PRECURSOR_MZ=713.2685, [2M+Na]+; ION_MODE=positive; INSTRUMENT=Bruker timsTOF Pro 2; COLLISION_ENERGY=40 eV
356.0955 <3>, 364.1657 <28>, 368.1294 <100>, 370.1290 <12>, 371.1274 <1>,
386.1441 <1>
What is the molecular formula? C19H23NO3S. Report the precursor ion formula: C38H46N2NaO6S2+. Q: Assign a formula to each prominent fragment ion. 368.1294 C19H23NNaO3S+.
